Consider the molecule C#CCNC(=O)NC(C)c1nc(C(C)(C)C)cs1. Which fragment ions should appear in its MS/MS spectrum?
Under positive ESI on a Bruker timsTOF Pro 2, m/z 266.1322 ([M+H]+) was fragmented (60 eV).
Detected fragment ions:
- BIG PEAKS [> 30 %]: 152.0533 [C8H10NS+]
- MID-SIZE PEAKS [5–30 %]: 112.0216 [C5H6NS+]; 138.0375 [C7H8NS+]; 154.0546; 168.0844 [C9H14NS+]
- SMALL PEAKS [≤ 5 %]: 99.0264; 124.0218 [C6H6NS+]; 125.0295 [C6H7NS+]; 126.0371 [C6H8NS+]
